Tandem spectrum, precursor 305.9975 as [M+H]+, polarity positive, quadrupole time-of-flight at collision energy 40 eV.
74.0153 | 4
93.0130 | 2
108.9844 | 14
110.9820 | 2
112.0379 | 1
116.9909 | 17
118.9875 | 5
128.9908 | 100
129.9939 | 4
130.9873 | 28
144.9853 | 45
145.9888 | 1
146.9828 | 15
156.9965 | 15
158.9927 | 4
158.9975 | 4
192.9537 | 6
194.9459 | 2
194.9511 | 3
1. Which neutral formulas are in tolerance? C10H6F2NO6P (+0.5 ppm), C9H8ClF4NO2S (+0.6 ppm), C12HF6NO2 (-3.0 ppm), C15H6ClF2NS (+8.1 ppm); 58 CHNOPSFCl formulas within 10 ppm
2. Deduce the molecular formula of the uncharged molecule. C9H8ClF4NO2S
3. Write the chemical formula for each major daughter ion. 192.9537 C6H3ClFO2S+; 108.9844 C6H2Cl+; 74.0153 C6H2+
4. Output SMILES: O=S(=O)(NCCC(F)(F)F)c1c(F)cccc1Cl
5. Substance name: 2-chloro-6-fluoro-N-(3,3,3-trifluoropropyl)benzene-1-sulfonamide
